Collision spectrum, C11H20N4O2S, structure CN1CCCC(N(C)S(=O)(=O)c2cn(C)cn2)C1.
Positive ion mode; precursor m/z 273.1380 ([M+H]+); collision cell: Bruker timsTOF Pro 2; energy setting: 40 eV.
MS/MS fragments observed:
70.066 <25>
71.073 <4>
82.066 <2>
83.062 <3>
84.081 <30>
96.081 <13>
98.097 <100>
145.007 <6>
176.050 <7>
Ion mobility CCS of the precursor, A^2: 165.1
